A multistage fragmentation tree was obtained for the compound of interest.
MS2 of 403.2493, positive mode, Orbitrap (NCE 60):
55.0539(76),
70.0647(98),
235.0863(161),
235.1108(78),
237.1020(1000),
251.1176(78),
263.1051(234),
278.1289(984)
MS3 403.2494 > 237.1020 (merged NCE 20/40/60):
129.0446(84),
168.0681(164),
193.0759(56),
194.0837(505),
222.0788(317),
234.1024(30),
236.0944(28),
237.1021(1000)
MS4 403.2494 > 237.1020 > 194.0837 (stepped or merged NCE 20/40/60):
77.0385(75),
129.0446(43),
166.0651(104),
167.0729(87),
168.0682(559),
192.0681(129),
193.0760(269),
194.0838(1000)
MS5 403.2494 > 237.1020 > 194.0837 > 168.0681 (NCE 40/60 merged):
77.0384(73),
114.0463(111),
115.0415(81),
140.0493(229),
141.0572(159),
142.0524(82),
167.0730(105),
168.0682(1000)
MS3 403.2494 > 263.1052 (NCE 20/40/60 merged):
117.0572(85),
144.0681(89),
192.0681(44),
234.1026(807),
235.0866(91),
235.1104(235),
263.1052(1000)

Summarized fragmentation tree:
C25H31N4O+ -(C10H18N2)-> C15H13N2O+ -(C2H3O)-> C13H10N2+ -(C2H2)-> C11H8N2+
C25H31N4O+ -(C9H18N)-> C16H13N3O+
adduct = [M+H]+
formula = C25H30N4O
smiles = COc1ccc(-c2nc(N3CCN(C4CCCCC4)CC3)c3ccccc3n2)cc1
